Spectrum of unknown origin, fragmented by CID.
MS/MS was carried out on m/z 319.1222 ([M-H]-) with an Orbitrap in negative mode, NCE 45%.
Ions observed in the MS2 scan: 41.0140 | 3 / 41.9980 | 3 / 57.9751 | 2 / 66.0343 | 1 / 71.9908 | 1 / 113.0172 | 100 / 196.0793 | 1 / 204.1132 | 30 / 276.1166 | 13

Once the [M-H]- adduct is accounted for, M = 319.1222 + 1.0073 = 320.1295 Da.
Entry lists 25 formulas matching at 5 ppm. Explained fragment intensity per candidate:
C8H23ClFN6O2P +0.7 ppm, 88%
C10H21ClN8S -1.1 ppm, 90%
C13H22FN2O4P -2.0 ppm, 78%
C7H19ClF2N8O2 +2.3 ppm, 88%
C15H20N4O2S -3.8 ppm, 100%
Assigning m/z 276.1166 as C14H18N3OS- works for C15H20N4O2S; the same peak has no subformula in C10H21ClN8S.
Formula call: C15H20N4O2S | -3.8 ppm | RDBE 8
Annotated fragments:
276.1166 C14H18N3OS-, loss of isocyanic acid (CHNO)
113.0172 C4H5N2S-, loss of C11H14N2O2
Fragment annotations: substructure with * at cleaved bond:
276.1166 *Cc1csc(NC(=O)C(CC(C)C)n2cccc2)n1
113.0172 *Cc1csc(N*)n1
With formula C15H20N4O2S, the structure that explains the spectrum is CC(C)CC(C(=O)Nc1nc(CC(N)=O)cs1)n1cccc1.
